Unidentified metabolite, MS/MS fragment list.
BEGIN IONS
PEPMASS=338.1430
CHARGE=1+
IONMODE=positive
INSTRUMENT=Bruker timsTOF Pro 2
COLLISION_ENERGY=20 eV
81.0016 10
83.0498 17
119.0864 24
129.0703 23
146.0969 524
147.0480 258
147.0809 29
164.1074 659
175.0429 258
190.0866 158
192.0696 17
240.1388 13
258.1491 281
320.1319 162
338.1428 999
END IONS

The [M+H]+ assignment implies a neutral mass of 338.1430 - 1.0073 = 337.1357 Da.
Of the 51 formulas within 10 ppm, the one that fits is C17H23NO4S (+2.8 ppm, RDBE 7).
Top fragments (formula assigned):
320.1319 C17H22NO3S+, loss of water (H2O)
258.1491 C16H20NO2+, loss of CH4O2S
190.0866 C11H12NO2+, loss of C6H12O2S
175.0429 C7H11O3S+, loss of C10H13NO
164.1074 C10H14NO+, loss of C7H10O3S
147.0480 C6H11O2S+, loss of C11H13NO2
146.0969 C10H12N+, loss of C7H12O4S
The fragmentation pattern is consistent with CS(=O)(=O)CC1(CC(=O)N2CCc3ccccc3C2CO)CC1, formula C17H23NO4S.
